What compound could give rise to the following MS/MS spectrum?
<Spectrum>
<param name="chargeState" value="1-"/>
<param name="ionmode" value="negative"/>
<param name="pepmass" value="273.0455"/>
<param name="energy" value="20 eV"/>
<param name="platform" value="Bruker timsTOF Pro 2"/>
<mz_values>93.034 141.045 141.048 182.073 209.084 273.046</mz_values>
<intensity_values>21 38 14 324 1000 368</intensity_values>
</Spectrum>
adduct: [M-H]-
neutral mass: 274.0524
precursor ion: C12H9N4O2S-
formula: C12H10N4O2S
rdbe: 10
groups: nitrile; sulfonamide; benzene ring
smiles: Cc1cc(C#N)ccc1S(=O)(=O)Nc1cnccn1
